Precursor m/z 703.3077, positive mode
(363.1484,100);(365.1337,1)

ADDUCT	[2M+Na]+
FORMULA	C20H21FN2O2
FRAGMENTS	363.1484 C20H21FN2NaO2+
INSTRUMENT	Bruker timsTOF Pro 2
COLLISION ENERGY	60 eV
CCS	256.9
